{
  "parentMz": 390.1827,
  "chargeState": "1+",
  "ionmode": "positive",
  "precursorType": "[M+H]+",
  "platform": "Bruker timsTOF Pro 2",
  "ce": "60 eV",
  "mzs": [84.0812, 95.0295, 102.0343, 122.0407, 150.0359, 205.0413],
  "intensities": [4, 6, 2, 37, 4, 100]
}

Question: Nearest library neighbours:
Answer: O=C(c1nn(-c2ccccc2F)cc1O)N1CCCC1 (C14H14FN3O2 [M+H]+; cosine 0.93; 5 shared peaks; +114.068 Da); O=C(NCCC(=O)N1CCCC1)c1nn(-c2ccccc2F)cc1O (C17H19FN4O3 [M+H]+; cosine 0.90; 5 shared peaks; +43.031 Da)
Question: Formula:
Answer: C20H24FN3O4
Question: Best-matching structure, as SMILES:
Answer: O=C(c1nn(-c2ccccc2F)cc1O)N1CCC(OCC2CCCO2)CC1
Question: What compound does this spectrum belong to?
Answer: 1-(2-fluorophenyl)-3-{4-[(oxolan-2-yl)methoxy]piperidine-1-carbonyl}-1H-pyrazol-4-ol
